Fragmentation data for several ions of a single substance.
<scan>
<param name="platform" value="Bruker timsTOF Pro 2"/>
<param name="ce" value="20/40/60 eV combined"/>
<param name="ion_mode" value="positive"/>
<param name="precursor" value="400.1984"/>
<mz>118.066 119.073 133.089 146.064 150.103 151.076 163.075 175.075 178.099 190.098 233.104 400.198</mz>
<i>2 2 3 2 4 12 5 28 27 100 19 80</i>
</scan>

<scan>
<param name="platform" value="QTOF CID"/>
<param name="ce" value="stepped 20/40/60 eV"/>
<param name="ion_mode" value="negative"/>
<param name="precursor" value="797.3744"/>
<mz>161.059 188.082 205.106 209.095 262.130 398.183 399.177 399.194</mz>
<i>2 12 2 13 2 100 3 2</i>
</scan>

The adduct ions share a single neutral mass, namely 399.1911 from 400.1984 as [M+H]+; 399.1908 from 797.3744 as [2M-H]-.
- Formula: C20H25N5O4
- Formula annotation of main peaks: from the [2M-H]- precursor, 398.183 C20H24N5O4-, 209.095 C10H13N2O3-, 188.082 C10H10N3O-
- Inferred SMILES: COc1ccc(CNC(=O)NCc2c(C)nc3c(c2C)c(=O)[nH]n3C)cc1OC
